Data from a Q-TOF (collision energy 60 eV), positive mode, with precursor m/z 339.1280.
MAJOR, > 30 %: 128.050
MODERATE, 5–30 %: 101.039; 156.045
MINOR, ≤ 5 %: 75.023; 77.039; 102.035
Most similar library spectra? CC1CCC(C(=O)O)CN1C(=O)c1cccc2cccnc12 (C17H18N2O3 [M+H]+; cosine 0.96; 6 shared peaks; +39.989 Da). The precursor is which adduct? [M+H]+. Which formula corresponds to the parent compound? C18H18N4OS. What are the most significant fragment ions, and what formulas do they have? 156.045 C10H6NO+; 128.050 C9H6N+; 77.039 C6H5+. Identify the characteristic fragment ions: 77.039 = phenyl. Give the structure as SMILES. O=C(Nc1nc(C2CCNCC2)cs1)c1ccc2cccnc2c1.
